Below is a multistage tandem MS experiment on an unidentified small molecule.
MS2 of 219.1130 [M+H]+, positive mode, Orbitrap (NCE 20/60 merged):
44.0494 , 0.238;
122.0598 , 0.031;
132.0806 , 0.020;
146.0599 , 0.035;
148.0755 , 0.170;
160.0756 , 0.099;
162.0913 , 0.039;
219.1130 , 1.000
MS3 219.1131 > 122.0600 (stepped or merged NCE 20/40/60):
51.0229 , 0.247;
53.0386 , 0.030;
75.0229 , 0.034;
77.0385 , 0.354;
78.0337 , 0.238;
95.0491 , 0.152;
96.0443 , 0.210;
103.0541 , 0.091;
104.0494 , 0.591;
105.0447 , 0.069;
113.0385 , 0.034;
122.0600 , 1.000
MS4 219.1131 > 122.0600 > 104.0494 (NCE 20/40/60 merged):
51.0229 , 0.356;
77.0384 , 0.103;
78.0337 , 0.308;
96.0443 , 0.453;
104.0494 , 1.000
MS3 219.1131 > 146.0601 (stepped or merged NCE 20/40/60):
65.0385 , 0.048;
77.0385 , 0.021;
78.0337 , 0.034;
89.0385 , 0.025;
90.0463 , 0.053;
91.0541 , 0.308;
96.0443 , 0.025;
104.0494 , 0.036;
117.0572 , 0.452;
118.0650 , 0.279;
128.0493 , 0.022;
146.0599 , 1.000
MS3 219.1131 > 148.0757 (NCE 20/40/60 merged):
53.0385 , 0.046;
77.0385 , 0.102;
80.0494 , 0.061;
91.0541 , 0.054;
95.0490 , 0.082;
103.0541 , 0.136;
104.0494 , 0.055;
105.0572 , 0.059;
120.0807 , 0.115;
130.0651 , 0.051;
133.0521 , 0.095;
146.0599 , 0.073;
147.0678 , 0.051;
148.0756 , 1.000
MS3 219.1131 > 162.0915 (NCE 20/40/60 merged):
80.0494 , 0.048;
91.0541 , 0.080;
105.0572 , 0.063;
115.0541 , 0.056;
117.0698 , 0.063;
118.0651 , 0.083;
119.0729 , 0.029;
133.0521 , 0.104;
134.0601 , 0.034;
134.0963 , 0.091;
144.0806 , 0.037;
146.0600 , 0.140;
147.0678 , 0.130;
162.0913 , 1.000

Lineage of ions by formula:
C12H15N2O2+ -(C5H7NO)-> C7H8NO+ -(H2O)-> C7H6N+
C12H15N2O2+ -(C3H7NO)-> C9H8NO+
C12H15N2O2+ -(C3H5NO)-> C9H10NO+
C12H15N2O2+ -(C2H3NO)-> C10H12NO+
FORMULA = C12H14N2O2
SMILES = C12CC(CN(C=O)C1)c1cccc(=O)n1C2
NAME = N-Formylcytisine
REPORTED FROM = Spartium junceum, Maackia tashiroi, Ulex europaeus and 27 more
